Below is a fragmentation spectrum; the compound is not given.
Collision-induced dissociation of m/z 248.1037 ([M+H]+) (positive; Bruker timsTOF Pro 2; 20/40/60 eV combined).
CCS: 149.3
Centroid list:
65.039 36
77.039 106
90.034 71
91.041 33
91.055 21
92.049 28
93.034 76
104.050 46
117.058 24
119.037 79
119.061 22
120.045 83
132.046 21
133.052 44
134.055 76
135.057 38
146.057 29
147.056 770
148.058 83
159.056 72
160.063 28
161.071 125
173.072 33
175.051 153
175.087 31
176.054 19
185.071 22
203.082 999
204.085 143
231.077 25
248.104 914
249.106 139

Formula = C12H13N3O3
Smiles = NC(=O)C1CN(c2nc3ccccc3o2)CCO1
